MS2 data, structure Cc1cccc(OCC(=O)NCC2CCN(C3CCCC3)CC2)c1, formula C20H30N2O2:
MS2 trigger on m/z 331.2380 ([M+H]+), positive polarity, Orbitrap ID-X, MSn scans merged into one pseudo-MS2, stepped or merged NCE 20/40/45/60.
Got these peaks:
[
331.2378 = 100 C20H31N2O2+
98.0962 = 56 C6H12N+
166.1589 = 27 C11H20N+
263.1753 = 16 C15H23N2O2+
246.1488 = 8 C15H20NO2+
69.0696 = 5 C5H9+
121.0645 = 4 C8H9O+
96.0805 = 4 C6H10N+
91.0541 = 3 C7H7+
195.1491 = 2 C11H19N2O+
]
